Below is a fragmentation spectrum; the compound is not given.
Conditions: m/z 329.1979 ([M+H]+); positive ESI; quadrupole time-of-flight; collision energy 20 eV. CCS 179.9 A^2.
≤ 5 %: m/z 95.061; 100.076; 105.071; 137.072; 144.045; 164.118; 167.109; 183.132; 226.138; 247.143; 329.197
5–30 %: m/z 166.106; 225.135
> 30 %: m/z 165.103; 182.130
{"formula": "C18H24N4O2", "smiles": "CC(NC(=O)NC1CCCOC1c1cnn(C)c1)c1ccccc1"}
